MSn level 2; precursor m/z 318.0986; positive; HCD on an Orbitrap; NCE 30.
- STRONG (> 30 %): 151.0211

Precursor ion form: [M+H]+
Anyone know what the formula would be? C17H19NOS2
Fragment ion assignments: 151.0211 C8H7OS+
From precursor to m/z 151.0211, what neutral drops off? C9H13NS
Which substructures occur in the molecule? amide, thioether, benzene ring, piperidine, thiophene
What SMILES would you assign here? CSc1ccccc1C(=O)N1CCC(c2cccs2)CC1
